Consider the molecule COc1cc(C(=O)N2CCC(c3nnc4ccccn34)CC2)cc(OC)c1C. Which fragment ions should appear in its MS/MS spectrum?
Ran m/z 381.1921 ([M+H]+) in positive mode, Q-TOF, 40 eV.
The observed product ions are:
large, 30-100%: m/z 179.0709 [C10H11O3+]
medium, 5-30%: m/z 91.0547 [C7H7+]; 123.0809 [C8H11O+]; 151.0760 [C9H11O2+]
small, 0-5%: m/z 93.0701 [C7H9+]; 136.0525
CCS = 194.9
